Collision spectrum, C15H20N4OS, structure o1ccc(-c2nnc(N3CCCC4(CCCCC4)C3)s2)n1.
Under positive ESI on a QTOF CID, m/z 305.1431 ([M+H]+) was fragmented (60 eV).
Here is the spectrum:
Big peaks (above 30% of base peak): 79.0545 [C6H7+]; 81.0702 [C6H9+]; 95.0859 [C7H11+]; 151.9920 [C5H2N3OS+]; 169.0187 [C5H5N4OS+]; 181.0183 [C6H5N4OS+]
Mid-size peaks (5-30%): 67.0544 [C5H7+]; 71.9906; 77.0390 [C6H5+]; 91.0541 [C7H7+]; 93.0703 [C7H9+]; 94.0165; 95.0243; 96.9855 [C3HN2S+]; 110.0351
Small peaks (below 5%): 75.0014; 83.0865 [C6H11+]; 109.1010 [C8H13+]; 112.9932; 122.0353
CCS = 170.4
